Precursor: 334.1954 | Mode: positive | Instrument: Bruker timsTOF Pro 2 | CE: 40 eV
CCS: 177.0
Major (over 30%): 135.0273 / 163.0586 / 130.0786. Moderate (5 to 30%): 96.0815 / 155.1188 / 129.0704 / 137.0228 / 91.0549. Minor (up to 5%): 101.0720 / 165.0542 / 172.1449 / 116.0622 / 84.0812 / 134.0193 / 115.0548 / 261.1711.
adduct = [M+H]+
formula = C18H27N3OS
fragments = 163.0586 C10H11S+, 135.0273 C8H7S+, 130.0786 C10H10+
smiles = CNC(=O)CN1CCC(NC2CCCSc3ccccc32)CC1
